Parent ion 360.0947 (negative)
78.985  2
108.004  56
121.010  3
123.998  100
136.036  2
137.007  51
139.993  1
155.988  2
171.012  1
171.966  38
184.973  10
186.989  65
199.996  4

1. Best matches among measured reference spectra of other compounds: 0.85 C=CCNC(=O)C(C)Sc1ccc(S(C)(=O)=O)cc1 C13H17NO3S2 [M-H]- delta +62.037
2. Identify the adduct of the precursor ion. [M+HCOO]-
3. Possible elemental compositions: C14H21NO3S2 (+0.7 ppm), C11H22FNO4S2 (-3.0 ppm), C7H10F5N9 (-4.6 ppm), C13H16F2N3O2P (+5.3 ppm), C11H20ClF2N3OS (-5.9 ppm); 46 CHNOPSFCl formulas within 10 ppm
4. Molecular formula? C14H21NO3S2
5. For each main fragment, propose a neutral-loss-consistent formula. 186.989 C7H7O2S2-; 171.966 C6H4O2S2-; 137.007 C7H5OS-; 123.998 C6H4OS-; 108.004 C6H4S-
6. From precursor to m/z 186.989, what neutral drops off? C8H15NO3
7. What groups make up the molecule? amide, sulfone, thioether, benzene ring
8. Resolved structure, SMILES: CC(Sc1ccc(S(C)(=O)=O)cc1)C(=O)NC(C)(C)C
9. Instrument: Bruker timsTOF Pro 2
10. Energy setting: 60 eV
11. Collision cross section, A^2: 179.0
